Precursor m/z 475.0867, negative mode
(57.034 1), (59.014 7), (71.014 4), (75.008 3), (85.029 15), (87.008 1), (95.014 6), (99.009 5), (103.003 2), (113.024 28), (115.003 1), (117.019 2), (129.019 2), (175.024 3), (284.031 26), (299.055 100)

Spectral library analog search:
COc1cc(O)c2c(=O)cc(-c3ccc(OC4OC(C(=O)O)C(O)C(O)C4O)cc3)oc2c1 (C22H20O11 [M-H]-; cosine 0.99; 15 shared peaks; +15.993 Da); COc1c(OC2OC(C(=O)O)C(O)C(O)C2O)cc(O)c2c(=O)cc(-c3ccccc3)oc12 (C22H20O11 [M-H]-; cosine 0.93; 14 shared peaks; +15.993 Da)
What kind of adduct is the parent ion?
[M-H]-
What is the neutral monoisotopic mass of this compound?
476.0955
Give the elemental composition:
C22H20O12
Top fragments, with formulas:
299.055 C16H11O6-, 284.031 C15H8O6-, 113.024 C5H5O3-
Name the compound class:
Flavonoid glycosides
Output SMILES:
COc1c(OC2OC(C(=O)O)C(O)C(O)C2O)cc2oc(-c3ccccc3O)cc(=O)c2c1O
Which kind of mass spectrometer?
Orbitrap ID-X
CE:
30% (normalized)
